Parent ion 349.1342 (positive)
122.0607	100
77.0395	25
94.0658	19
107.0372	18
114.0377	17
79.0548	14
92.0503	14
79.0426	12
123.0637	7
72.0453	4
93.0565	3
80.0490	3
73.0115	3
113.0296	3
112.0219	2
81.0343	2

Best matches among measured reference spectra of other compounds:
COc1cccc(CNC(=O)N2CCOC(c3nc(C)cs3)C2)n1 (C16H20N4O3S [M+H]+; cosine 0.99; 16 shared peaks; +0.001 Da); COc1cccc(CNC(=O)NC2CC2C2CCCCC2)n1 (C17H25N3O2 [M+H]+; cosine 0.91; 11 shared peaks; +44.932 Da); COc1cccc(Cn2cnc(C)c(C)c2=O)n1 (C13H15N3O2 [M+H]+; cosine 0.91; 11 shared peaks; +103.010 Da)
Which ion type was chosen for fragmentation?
[M+K]+
Which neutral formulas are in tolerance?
C15H28ClFO3 (-0.2 ppm), C16H26N2O2S (-1.5 ppm), C10H24FN6O2P (+9.0 ppm), C12H26N2O7 (-9.5 ppm); 26 CHNOPSFCl formulas within 10 ppm
MolecularFormula:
C16H26N2O2S
The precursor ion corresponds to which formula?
C16H26KN2O2S+
Write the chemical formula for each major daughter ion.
122.0607 C7H8NO+; 94.0658 C6H8N+; 77.0395 C6H5+
Substructures:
amide; alcohol; thiazole
What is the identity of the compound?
2-[5-methyl-4-(propan-2-yl)-1,3-thiazol-2-yl]-N-[(1r,4r)-4-(hydroxymethyl)cyclohexyl]acetamide
Proposed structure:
Cc1sc(CC(=O)NC2CCC(CO)CC2)nc1C(C)C
Instrument:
Bruker timsTOF Pro 2
Collision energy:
60 eV
Collision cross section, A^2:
175.6
